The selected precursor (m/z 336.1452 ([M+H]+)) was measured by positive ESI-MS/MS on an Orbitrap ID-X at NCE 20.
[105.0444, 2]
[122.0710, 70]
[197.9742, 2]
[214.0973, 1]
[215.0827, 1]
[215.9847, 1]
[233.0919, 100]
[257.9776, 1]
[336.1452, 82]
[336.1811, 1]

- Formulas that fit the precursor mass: C18H17N5O2 (-0.9 ppm), C11H22F4N3O2P (-1.9 ppm), C13H20F3N5S (-3.7 ppm), C15H18FN5O3 (-4.3 ppm); 24 CHNOPSFCl formulas within 5 ppm
- MolecularFormula: C18H17N5O2
- Interpreted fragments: 122.0710 C6H8N3+
- Structure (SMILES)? CCOc1cccc(-c2cc(C(=O)NN=Cc3cccnc3)[nH]n2)c1
